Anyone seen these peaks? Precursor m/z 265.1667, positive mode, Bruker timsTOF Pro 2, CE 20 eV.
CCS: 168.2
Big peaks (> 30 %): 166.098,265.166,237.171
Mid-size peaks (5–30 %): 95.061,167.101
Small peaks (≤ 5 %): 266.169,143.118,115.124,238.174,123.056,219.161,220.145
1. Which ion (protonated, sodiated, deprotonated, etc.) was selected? [M+H]+
2. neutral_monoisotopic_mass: 264.1586
3. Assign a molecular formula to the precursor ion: C13H21N4O2+
4. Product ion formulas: 237.171 C12H21N4O+, 166.098 C8H12N3O+, 95.061 C5H7N2+
5. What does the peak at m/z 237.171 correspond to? C12H21N4O+
6. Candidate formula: C13H20N4O2
7. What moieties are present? amide; lactam; piperazine; pyrazole
8. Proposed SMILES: CCCC1C(=O)NCCN1C(=O)Cc1cnn(C)c1
